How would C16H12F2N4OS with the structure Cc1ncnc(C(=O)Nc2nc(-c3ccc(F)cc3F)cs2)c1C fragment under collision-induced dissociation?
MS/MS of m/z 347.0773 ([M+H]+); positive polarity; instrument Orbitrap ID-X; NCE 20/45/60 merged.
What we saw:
347.077|100 "C16H13F2N4OS+"
239.009|7 "C10H5F2N2OS+"
109.076|10 "C6H9N2+"
107.060|88 "C6H7N2+"
80.049|21
66.034|93
53.038|13
